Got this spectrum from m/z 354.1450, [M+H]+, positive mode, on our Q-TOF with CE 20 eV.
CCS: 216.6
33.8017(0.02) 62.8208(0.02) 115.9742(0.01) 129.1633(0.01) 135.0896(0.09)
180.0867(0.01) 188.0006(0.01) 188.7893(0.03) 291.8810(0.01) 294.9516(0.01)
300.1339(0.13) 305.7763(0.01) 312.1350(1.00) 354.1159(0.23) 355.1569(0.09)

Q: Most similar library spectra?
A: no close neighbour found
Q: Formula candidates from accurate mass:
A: C19H19N3O4 (+0.5 ppm), C16H23ClF3NO2 (+2.2 ppm), C14H25FNO6P (-7.4 ppm); 68 CHNOPSFCl formulas within 10 ppm
Q: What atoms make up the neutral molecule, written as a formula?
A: C19H19N3O4
Q: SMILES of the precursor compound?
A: CN1CCC(=O)Nc2cc(C(=O)NCc3ccc(C(=O)O)cc3)ccc21
